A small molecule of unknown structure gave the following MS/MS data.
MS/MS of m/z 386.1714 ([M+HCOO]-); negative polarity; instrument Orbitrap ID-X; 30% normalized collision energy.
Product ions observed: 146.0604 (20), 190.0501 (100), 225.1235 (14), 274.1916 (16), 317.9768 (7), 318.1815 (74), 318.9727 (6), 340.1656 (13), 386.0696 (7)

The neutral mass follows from [M+HCOO]- as 386.1714 - 44.9982 = 341.1732 Da.
21 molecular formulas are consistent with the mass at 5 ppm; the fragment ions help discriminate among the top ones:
C14H24ClN7O +0.3 ppm, 88%
C13H24N7O2P +0.8 ppm, 95%
C17H25F2N3S -1.5 ppm, 95%
C19H23N3O3 -2.2 ppm, 95%
Coverage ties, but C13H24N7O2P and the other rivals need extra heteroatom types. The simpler C19H23N3O3 is right (-2.2 ppm; RDBE 10).
Fragments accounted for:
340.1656 C19H22N3O3-, loss of formic acid from the adduct (CH2O2)
225.1235 C11H17N2O3-, loss of C9H7NO2
190.0501 C10H8NO3-, loss of C10H16N2O2
146.0604 C9H8NO-, loss of C11H16N2O4
Best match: Cc1c(OCC(=O)N2CCN(c3ccccc3)CC2)c(=O)ccn1C [C19H23N3O3]
